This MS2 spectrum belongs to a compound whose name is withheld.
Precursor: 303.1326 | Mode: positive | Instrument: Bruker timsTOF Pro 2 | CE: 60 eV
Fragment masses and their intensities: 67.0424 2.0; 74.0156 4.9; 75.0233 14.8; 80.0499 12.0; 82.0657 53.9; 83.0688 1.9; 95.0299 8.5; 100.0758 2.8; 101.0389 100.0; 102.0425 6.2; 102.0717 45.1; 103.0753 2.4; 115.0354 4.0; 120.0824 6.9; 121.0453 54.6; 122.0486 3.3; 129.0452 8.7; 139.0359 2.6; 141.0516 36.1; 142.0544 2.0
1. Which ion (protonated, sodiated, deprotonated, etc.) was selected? [M+H]+
2. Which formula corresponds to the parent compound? C14H17F3N2O2
3. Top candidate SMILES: CC(NC(=O)N1CC(F)CC1CO)c1ccc(F)cc1F
